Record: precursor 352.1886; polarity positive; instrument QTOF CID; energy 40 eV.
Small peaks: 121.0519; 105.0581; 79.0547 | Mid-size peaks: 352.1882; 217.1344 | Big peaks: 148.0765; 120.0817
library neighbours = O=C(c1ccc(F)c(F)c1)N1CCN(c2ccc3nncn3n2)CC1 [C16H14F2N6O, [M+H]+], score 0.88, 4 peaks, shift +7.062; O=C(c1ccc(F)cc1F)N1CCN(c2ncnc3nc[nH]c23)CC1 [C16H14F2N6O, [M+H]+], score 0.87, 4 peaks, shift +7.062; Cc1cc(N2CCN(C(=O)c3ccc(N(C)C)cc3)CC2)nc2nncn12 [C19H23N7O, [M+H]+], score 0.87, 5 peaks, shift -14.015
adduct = [M+H]+
formula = C18H21N7O
smiles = CN(C)c1cccc(C(=O)N2CCN(c3ccc4nncn4n3)CC2)c1
